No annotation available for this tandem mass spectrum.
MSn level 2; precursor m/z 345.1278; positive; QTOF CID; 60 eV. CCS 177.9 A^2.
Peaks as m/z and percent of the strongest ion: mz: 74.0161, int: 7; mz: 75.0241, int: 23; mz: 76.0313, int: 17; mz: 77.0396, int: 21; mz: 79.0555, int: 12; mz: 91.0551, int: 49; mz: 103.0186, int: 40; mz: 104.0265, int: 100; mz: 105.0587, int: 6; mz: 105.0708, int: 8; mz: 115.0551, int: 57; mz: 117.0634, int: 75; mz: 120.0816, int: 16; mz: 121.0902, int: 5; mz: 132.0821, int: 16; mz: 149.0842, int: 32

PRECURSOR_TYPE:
[M+H]+
Chemical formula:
C18H20N2O3S
Substructure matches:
amide, sulfonamide, benzene ring
Annotation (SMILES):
CN(C)C(=O)c1ccc(S(=O)(=O)NCC2Cc3ccccc32)cc1
Which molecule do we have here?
4-[({bicyclo[4.2.0]octa-1,3,5-trien-7-yl}methyl)sulfamoyl]-N,N-dimethylbenzamide
